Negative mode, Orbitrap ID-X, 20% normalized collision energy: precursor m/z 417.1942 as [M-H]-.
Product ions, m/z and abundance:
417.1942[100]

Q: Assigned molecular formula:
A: C21H27FN4O4
Q: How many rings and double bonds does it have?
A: 10
